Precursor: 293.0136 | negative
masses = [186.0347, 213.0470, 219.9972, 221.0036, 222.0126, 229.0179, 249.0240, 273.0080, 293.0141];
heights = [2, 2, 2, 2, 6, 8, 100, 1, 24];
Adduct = [M-H]-
Formula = C13H8ClFN2O3
Precursor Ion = C13H7ClFN2O3-
Smiles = O=C(O)c1ccc(F)c(NC(=O)c2ccc(Cl)cn2)c1
Name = 3-(5-chloropyridine-2-amido)-4-fluorobenzoic acid
Instrument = Bruker timsTOF Pro 2
Collision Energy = 20/40/60 eV combined
Ccs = 240.2
